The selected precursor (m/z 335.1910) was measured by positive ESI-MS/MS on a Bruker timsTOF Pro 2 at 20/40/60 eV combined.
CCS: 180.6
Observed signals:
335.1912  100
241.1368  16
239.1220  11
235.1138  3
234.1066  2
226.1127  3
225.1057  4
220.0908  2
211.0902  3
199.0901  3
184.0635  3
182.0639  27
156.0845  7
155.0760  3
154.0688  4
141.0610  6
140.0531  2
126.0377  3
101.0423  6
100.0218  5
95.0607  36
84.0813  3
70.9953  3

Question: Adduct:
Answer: [M+H]+
Question: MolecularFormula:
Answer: C17H26N4OS
Question: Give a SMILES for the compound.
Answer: Cc1nc(C(C)(C)C)sc1C(=O)N(Cc1cnn(C)c1)C(C)C
